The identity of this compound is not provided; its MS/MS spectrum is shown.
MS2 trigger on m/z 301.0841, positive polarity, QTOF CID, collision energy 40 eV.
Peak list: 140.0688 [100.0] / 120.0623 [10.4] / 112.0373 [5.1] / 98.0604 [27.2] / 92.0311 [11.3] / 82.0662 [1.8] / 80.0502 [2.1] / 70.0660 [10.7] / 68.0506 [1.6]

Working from [M+H]+: M = 301.0841 - 1.0073 = 300.0768 Da.
Formula: C10H15F3N2O3S, +4.3 ppm, RDBE 3 (one of 57 candidates at 10 ppm).
Observed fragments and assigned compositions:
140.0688 C5H9F3N+, loss of C5H7NO3S
120.0623 C5H8F2N+, loss of C5H8FNO3S
98.0604 C5H8NO+, loss of C5H8F3NO2S
92.0311 C3H4F2N+, loss of C7H12FNO3S
70.0660 C4H8N+, loss of C6H8F3NO3S
Which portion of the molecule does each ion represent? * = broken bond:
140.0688 *N(CC(F)(F)F)C1CC1
98.0604 *CN(C(*)=O)C1CC1
70.0660 *CN(*)C1CC1
Identified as CN1CCC(C(=O)N(CC(F)(F)F)C2CC2)S1(=O)=O (molecular formula C10H15F3N2O3S).
Any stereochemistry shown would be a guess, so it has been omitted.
